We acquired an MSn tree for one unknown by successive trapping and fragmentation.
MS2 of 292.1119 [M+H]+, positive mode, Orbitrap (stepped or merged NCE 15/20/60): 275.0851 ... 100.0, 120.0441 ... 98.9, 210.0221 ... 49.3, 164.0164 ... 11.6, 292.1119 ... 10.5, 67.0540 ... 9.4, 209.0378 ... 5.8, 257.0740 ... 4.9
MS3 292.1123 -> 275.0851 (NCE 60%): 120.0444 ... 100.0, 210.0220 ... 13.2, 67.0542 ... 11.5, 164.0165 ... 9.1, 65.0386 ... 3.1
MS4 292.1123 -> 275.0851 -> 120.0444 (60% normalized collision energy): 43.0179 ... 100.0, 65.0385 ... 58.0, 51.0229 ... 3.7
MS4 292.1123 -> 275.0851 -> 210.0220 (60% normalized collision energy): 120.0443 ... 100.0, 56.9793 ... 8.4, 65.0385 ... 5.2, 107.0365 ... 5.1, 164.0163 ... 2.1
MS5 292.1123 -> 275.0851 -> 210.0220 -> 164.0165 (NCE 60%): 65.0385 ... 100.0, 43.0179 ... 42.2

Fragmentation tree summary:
C14H18N3O2S+ -(H3N)-> C14H15N2O2S+
Neutral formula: C14H17N3O2S. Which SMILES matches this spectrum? Cc1ccc(-c2nc(C(=O)NCC(N)C3CC3)cs2)o1.
